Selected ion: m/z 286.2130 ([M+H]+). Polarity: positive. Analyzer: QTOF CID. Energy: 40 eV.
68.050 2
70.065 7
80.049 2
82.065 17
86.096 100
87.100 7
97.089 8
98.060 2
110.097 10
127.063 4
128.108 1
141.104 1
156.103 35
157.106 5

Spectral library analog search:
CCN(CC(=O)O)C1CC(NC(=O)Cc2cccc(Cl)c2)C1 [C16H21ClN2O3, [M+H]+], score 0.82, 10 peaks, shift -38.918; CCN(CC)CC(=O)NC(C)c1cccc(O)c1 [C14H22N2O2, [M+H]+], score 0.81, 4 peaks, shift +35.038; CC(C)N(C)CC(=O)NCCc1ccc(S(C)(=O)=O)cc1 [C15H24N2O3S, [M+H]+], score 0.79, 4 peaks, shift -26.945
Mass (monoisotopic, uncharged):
285.2052
Formula:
C14H27N3O3
MS2 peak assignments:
156.103 C8H14NO2+, 110.097 C7H12N+, 97.089 C6H11N+, 86.096 C5H12N+, 82.065 C5H8N+
Predicted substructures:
carboxylic acid; amide; tertiary amine
SMILES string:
CCN(CC(=O)O)C1CC(NC(=O)CN(C)C(C)C)C1
Structure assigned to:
2-[ethyl(3-{2-[methyl(propan-2-yl)amino]acetamido}cyclobutyl)amino]acetic acid
